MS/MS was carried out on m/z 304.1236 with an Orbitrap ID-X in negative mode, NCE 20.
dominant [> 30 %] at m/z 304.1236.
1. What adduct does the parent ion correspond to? [M-H]-
2. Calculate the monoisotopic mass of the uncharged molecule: 305.1310
3. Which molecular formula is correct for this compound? C14H19N5OS
